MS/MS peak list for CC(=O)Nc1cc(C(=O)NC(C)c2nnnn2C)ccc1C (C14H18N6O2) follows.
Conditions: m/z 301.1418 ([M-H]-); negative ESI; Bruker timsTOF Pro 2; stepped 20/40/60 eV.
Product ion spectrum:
148.076 : 49
175.088 : 249
217.099 : 641
258.124 : 57
259.131 : 84
301.142 : 1000
CCS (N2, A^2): 175.8
